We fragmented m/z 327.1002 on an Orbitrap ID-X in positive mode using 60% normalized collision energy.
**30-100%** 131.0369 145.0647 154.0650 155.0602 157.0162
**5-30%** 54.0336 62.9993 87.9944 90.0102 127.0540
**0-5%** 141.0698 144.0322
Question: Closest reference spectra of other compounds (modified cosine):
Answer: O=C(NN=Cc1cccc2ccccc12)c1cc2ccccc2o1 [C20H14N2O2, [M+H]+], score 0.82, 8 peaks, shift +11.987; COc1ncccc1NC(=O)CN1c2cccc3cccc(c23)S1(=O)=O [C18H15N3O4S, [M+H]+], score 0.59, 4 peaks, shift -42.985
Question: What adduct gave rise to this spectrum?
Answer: [M+H]+
Question: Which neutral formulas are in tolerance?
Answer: C12H20F2N2O2S2 (-1.5 ppm), C17H15ClN4O (-1.6 ppm), C14H18N2O5S (-2.2 ppm); 36 CHNOPSFCl formulas within 5 ppm
Question: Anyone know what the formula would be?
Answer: C17H15ClN4O
Question: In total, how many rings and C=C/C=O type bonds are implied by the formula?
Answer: 12
Question: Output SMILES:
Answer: Cc1nn(C)c(C(=O)NN=Cc2cccc3ccccc23)c1Cl
